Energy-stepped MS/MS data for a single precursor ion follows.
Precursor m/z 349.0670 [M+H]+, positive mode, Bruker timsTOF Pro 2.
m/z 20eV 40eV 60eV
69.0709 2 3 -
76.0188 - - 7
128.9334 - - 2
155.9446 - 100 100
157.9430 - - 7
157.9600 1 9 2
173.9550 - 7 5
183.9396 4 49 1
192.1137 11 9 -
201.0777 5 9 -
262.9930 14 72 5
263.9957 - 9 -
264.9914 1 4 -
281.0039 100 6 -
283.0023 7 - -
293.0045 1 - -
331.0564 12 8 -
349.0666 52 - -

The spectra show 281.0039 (C10H10BrN4O+) as the strongest signal at low energy, with 155.9446 (C5H3BrN+) taking its place at high energy.
1. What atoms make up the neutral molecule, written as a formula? C15H17BrN4O
2. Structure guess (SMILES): Cc1cc(NC(=O)c2ncccc2Br)nn1C(C)C1CC1
3. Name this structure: 3-bromo-N-[1-(1-cyclopropylethyl)-5-methyl-1H-pyrazol-3-yl]pyridine-2-carboxamide
